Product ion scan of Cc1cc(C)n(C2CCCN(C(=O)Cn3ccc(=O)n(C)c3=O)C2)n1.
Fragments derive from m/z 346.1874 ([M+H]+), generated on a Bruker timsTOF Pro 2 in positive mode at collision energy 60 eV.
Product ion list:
82.029:999 84.081:266 97.077:53 139.051:200
